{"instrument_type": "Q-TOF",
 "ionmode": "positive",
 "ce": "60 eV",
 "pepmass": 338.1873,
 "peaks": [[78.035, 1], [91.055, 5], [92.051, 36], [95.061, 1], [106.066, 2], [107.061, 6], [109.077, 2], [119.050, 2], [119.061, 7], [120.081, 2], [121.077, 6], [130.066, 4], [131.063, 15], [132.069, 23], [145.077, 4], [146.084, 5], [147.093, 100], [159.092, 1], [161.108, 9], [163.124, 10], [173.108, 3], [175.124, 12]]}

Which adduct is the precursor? [M+H]+. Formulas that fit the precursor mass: C14H29Cl2N5 (+0.1 ppm), C20H23N3O2 (+3.0 ppm), C13H28FN5S2 (+8.9 ppm); 29 CHNOPSFCl formulas within 10 ppm. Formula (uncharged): C20H23N3O2. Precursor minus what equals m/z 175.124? C9H9NO2. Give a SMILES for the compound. O=C(NCc1cccnc1N1CCCCC1)C1Cc2ccccc2O1.
